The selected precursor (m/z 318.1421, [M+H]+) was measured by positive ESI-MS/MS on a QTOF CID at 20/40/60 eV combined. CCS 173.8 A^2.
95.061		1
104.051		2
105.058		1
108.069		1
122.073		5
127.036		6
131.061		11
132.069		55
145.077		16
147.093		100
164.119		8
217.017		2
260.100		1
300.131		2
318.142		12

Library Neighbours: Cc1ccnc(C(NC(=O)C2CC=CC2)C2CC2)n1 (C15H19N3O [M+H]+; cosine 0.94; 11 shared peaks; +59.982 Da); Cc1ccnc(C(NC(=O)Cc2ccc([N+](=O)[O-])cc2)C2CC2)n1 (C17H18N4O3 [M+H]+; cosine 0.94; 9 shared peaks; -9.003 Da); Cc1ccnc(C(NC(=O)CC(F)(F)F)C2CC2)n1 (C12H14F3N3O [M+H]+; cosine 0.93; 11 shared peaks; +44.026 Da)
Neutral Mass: 317.1340
Formula: C17H17F2N3O
Precursor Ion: C17H18F2N3O+
Smiles: Cc1ccnc(C(NC(=O)Cc2ccc(F)c(F)c2)C2CC2)n1
Name: N-[cyclopropyl(4-methylpyrimidin-2-yl)methyl]-2-(3,4-difluorophenyl)acetamide
